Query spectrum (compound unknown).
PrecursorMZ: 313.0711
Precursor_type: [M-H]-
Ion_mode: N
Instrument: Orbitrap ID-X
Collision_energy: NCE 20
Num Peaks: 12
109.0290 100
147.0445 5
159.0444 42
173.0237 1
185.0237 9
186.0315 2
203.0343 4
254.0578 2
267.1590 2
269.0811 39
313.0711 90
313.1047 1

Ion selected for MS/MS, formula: C17H13O6-
Annotate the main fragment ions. 269.0811 C16H13O4-; 185.0237 C11H5O3-; 159.0444 C10H7O2-; 147.0445 C9H7O2-; 109.0290 C6H5O2-
Anyone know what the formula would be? C17H14O6
Predicted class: Phenylpropanoids and polyketides > Stilbenes
SMILES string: O=C(O)C=Cc1ccc(O)c(O)c1C=Cc1ccc(O)c(O)c1
Common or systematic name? salvianolic acid F
Biological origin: Salvia miltiorrhiza
